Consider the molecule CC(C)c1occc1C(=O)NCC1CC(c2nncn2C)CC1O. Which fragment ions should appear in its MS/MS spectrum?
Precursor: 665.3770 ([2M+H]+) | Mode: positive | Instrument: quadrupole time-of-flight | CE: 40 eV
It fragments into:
Large (30-100%) | 333.1929 [C17H25N4O3+]
Medium (5-30%) | 315.1824 [C17H23N4O2+]
Small (0-5%) | 137.0601 [C8H9O2+]; 162.1031 [C9H12N3+]; 179.1310 [C9H15N4+]; 180.1132 [C9H14N3O+]
